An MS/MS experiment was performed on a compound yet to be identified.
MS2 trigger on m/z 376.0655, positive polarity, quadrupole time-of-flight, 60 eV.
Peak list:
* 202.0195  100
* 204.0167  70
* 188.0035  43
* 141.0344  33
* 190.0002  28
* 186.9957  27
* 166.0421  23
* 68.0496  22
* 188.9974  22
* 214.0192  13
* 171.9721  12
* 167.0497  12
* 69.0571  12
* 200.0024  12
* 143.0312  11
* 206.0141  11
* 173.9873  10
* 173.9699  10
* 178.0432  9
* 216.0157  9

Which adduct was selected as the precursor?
[M+H]+
Elemental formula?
C15H19Cl2N3O2S
Elucidated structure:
c1cc(Cl)c(Cl)cc1N1CCCN(S(=O)(=O)CCCC#N)CC1
